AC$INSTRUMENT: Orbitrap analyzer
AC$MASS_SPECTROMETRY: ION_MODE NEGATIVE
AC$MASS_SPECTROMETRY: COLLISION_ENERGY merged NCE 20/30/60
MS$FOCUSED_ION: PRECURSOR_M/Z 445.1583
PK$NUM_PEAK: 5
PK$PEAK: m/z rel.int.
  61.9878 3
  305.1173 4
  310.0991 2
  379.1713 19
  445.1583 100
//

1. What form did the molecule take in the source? [M+Cl]-
2. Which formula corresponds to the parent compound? C22H28F2O5
3. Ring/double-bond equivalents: 8
4. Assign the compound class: Hydroxysteroids
5. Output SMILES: CC1CC2C3CC(F)C4=CC(=O)C=CC4(C)C3(F)C(O)CC2(C)C1(O)C(=O)CO
